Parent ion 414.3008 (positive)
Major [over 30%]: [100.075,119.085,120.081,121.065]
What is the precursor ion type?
[M+H-2H2O]+
Formulas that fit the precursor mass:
C26H43NO5 (+1.2 ppm), C27H39N5O (-1.8 ppm), C19H41ClFN9 (-2.4 ppm); 15 CHNOPSFCl formulas within 5 ppm
Give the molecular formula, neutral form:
C26H43NO5
Exercise: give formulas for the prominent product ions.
121.065 C8H9O+, 120.081 C8H10N+, 119.085 C9H11+, 100.075 C5H10NO+
MS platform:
Orbitrap ID-X
Collision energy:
NCE 60
